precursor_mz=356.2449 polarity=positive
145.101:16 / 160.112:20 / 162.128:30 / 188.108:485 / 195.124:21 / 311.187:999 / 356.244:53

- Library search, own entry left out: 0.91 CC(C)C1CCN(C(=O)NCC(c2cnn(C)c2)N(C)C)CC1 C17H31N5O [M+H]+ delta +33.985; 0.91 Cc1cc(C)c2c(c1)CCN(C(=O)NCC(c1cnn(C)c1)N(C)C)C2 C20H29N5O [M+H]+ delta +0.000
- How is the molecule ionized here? [M+H]+
- What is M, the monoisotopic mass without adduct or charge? 355.2372
- Write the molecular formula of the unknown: C20H29N5O
- Anyone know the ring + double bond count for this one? 9
- Annotation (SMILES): Cc1cc(C)c2c(c1)CN(C(=O)NCC(c1cnn(C)c1)N(C)C)CC2
- Instrument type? Bruker timsTOF Pro 2
- Energy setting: 20 eV
- Collision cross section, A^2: 195.8
